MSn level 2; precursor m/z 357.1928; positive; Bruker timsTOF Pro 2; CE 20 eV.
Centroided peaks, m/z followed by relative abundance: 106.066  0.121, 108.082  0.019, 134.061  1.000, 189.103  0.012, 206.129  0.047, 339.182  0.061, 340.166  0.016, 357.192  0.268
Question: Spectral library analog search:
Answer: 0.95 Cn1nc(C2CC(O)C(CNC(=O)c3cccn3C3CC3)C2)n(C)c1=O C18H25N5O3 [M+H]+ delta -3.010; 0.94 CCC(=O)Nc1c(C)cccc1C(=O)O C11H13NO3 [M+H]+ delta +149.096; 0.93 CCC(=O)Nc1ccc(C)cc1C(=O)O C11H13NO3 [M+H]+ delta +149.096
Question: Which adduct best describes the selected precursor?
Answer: [M+H]+
Question: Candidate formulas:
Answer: C19H24N4O3 (+1.9 ppm), C9H22F6N8 (-4.6 ppm), C12H29FN6OS2 (+7.6 ppm); 50 CHNOPSFCl formulas within 10 ppm
Question: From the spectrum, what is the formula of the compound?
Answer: C19H24N4O3
Question: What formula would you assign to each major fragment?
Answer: 339.182 C19H23N4O2+, 206.129 C11H16N3O+, 134.061 C8H8NO+, 106.066 C7H8N+
Question: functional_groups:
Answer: amide; alcohol
Question: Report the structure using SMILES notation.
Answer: O=C(NCC1CC(c2nc(C3CC3)no2)CC1O)c1cccn1C1CC1
